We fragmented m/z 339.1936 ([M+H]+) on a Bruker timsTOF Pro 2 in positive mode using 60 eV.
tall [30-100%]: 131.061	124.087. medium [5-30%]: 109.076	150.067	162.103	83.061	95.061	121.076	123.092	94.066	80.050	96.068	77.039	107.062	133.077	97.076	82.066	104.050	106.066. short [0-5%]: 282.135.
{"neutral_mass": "338.1855", "formula": "C18H22N6O", "smiles": "[nH]1ncc2cc(CC(=O)NC3CN(C)CC3c3cncn3C)ccc12"}
